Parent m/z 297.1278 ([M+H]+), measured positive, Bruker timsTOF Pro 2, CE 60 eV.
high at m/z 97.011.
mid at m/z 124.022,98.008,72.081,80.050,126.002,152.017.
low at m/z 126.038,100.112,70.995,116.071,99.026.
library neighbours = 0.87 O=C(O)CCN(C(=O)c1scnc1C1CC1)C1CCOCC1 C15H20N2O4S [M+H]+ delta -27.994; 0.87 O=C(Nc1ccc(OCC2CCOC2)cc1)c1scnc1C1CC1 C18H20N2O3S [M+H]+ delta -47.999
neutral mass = 296.1195
formula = C14H20N2O3S
fragments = 152.017 C7H6NOS+, 126.038 C6H8NS+, 126.002 C5H4NOS+, 124.022 C6H6NS+, 100.112 C6H14N+, 98.008 C4H4NS+, 80.050 C5H6N+, 72.081 C4H10N+
groups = ester; amide; thiazole
smiles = CCOC(=O)C(C)(C)N(C)C(=O)c1scnc1C1CC1
